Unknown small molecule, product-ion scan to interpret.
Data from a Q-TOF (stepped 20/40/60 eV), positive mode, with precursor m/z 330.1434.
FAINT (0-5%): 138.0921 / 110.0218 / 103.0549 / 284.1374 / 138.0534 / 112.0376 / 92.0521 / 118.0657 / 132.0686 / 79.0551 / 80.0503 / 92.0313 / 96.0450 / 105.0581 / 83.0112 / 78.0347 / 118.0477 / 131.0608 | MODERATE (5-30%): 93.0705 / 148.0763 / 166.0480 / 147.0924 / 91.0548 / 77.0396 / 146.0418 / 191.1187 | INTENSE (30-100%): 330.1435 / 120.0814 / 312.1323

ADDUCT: [M+H]+
NEUTRAL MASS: 329.1351
PRECURSOR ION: C15H19F3N3O2+
FORMULA: C15H18F3N3O2
SMILES: CC(C)c1ccc(C(=O)NC2CCN(CC(F)(F)F)C2=O)nc1
